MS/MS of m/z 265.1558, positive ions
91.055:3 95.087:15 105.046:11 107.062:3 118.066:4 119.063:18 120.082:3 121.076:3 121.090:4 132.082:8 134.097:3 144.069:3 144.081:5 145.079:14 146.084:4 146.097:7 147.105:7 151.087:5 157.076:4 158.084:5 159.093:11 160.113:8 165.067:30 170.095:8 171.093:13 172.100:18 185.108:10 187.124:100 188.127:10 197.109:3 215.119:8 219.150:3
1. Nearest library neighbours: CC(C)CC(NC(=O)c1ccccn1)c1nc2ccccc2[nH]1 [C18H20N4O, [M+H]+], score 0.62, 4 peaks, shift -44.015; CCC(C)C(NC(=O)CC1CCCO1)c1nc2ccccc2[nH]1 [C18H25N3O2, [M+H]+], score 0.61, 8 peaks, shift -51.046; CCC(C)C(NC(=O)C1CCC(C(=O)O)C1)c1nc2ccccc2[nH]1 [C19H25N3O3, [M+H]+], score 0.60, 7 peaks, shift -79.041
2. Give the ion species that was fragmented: [M+H]+
3. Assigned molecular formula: C14H20N2O3
4. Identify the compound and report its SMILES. COC1(C)CCCN(c2cccc(C(=O)O)n2)CC1
5. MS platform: Bruker timsTOF Pro 2
6. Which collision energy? 40 eV
